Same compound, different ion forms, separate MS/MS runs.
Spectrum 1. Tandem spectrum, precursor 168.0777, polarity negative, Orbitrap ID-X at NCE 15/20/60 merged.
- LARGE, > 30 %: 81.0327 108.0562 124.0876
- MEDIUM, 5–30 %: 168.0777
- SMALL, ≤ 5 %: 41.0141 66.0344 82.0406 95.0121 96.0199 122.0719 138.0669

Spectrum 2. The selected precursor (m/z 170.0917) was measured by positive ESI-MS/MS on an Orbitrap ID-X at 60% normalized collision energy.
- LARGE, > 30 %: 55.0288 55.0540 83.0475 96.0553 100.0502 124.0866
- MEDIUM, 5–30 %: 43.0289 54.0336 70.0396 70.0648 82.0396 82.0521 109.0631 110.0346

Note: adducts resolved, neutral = 169.0850 from 168.0777 as [M-H]-; 169.0844 from 170.0917 as [M+H]+.
- MolecularFormula: C7H11N3O2
- Which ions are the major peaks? from the [M+H]+ precursor, 124.0866 C6H10N3+, 100.0502 C3H6N3O+, 96.0553 C4H6N3+, 83.0475 C3H5N3+, 55.0540 C4H7+
- Candidate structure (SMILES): C(C(=O)O)(c1ncn[nH]1)C(C)C
